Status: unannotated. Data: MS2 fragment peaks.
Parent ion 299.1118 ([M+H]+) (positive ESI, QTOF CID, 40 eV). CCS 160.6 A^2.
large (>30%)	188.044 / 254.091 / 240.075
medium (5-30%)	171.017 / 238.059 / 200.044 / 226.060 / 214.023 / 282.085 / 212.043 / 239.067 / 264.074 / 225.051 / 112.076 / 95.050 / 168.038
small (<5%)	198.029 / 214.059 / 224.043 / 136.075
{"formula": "C13H13F3N4O", "smiles": "CC1NC(=O)CCC1Nc1ccc(C(F)(F)F)c(C#N)n1", "name": "6-[(2-methyl-6-oxopiperidin-3-yl)amino]-3-(trifluoromethyl)pyridine-2-carbonitrile"}
